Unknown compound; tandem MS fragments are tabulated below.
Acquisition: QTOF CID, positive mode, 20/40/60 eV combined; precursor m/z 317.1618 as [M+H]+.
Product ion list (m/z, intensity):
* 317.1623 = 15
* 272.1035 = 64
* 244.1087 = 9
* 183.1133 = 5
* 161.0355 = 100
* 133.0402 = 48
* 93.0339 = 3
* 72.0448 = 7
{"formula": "C16H20N4O3", "smiles": "CN(C)C(=O)N1CCC(c2nc(-c3ccc(O)cc3)no2)CC1"}
